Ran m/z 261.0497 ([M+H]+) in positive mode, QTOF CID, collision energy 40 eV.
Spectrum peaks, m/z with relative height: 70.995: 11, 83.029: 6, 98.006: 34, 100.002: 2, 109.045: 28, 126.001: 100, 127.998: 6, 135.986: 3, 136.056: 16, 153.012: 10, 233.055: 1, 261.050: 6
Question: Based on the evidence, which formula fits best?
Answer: C13H9FN2OS
Question: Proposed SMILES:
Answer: c1nc(Oc2ccc(F)c(C)c2)c2sccc2n1
